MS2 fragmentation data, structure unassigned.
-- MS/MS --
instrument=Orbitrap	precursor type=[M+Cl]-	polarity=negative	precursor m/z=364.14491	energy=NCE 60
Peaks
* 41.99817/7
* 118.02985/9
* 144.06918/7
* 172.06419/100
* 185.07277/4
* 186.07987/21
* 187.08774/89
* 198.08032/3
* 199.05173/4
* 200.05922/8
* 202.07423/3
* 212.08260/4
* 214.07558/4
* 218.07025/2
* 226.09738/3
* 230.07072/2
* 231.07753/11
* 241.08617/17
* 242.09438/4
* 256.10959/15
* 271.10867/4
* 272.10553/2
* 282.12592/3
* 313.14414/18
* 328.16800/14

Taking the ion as [M+Cl]-, the neutral mass is 364.14491 - 34.9694 = 329.1755 Da.
19 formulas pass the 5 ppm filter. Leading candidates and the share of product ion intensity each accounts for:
C16H20FN7 -2.8 ppm, 81%
C18H23N3O3 +4.8 ppm, 98%
C13H29F2N3S2 -4.8 ppm, 54%
Annotation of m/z 41.99817 as CNO- requires C18H23N3O3; C16H20FN7 cannot supply it.
Of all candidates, C18H23N3O3 explains the product ions best (+4.8 ppm, RDBE 9).
My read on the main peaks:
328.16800 C18H22N3O3-, loss of hydrogen chloride (ClH)
313.14414 C17H19N3O3-, loss of CH4Cl
271.10867 C15H15N2O3-, loss of C3H8ClN
256.10959 C14H14N3O2-, loss of C4H9ClO
187.08774 C11H11N2O-, loss of C7H12ClNO2
144.06918 C9H8N2-, loss of C9H15ClNO3
41.99817 CNO-, loss of C17H23ClN2O2; cyanate
Best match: COc1cccc(-c2nc(C(=O)N3CCOCC3(C)C)c(C)[nH]2)c1 [C18H23N3O3]
